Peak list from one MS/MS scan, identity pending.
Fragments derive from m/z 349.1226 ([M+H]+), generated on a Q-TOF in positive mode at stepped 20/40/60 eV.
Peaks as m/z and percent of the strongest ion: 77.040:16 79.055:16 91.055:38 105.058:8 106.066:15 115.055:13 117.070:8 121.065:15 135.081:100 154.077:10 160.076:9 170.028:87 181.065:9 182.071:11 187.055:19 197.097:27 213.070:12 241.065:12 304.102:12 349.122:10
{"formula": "C17H20N2O4S", "smiles": "Cc1cccc(OC(C)C(=O)NCc2cccc(S(N)(=O)=O)c2)c1"}
